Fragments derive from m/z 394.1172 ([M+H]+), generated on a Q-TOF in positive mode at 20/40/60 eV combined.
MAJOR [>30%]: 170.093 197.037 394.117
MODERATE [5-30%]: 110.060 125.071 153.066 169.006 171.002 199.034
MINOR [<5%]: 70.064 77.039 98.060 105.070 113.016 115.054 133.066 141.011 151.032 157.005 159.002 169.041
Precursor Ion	C18H21ClN3O5+
Formula	C18H20ClN3O5
Name	8-[2-(9-chloro-3,4-dihydro-2H-1,5-benzodioxepin-7-yl)acetyl]-1,3,8-triazaspiro[4.5]decane-2,4-dione
Smiles	O=C1NC(=O)C2(CCN(C(=O)Cc3cc(Cl)c4c(c3)OCCCO4)CC2)N1
